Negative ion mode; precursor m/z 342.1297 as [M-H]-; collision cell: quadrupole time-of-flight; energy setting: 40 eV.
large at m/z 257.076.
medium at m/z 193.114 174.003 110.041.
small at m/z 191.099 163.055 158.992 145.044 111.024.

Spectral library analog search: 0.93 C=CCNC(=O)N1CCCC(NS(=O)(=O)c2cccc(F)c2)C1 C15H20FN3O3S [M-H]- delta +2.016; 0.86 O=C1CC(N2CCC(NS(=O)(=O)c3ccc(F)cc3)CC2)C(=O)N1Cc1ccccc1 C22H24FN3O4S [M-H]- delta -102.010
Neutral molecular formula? C15H22FN3O3S
Annotate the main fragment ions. 257.076 C11H14FN2O2S-; 174.003 C6H5FNO2S-; 163.055 C5H11N2O2S-
Proposed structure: CC(C)NC(=O)N1CCCC(NS(=O)(=O)c2cccc(F)c2)C1
